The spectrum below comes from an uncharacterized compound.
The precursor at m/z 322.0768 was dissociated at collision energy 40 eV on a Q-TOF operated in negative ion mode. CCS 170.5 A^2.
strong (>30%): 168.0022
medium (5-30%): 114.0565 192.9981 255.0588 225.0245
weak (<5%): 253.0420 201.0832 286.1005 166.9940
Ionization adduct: [M-H]-
Which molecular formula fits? C15H15ClFN3O2
Best-matching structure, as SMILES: CNC(=O)C1CCCN1C(=O)c1[nH]c2ccc(F)cc2c1Cl
